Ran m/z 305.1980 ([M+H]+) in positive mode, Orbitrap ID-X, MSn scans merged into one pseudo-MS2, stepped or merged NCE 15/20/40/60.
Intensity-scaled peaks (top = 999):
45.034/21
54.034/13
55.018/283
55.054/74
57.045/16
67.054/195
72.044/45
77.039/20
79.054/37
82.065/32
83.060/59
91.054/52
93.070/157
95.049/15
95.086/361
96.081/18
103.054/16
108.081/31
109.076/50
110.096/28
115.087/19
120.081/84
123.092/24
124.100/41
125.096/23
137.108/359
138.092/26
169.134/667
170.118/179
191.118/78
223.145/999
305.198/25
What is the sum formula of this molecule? C16H24N4O2. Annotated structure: COCC1(c2noc(CCn3cc(C)cn3)n2)CCCCC1.
